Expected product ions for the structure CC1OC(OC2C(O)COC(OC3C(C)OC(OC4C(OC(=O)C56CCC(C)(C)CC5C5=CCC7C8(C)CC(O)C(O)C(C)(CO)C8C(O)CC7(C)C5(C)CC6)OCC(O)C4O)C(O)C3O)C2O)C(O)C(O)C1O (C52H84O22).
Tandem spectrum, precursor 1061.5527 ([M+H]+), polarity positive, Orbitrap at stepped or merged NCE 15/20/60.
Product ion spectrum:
(69.0333, 0.267) <C4H5O+>, (71.0489, 0.341) <C4H7O+>, (83.0489, 0.625) <C5H7O+>, (85.0281, 0.549) <C4H5O2+>, (97.0281, 0.311) <C5H5O2+>, (111.0437, 0.494) <C6H7O2+>, (119.0854, 0.318), (129.0544, 0.312) <C6H9O3+>, (225.0760, 0.613), (239.0915, 0.321), (243.0864, 0.369) <C11H15O6+>, (257.1019, 0.222), (279.1078, 1.000) <C11H19O8+>, (293.1235, 0.685) <C12H21O8+>, (405.3160, 0.237), (433.3105, 0.238), (439.3216, 0.257) <C29H43O3+>, (451.3213, 0.681) <C30H43O3+>, (469.3319, 0.881) <C30H45O4+>, (487.3425, 0.259) <C30H47O5+>
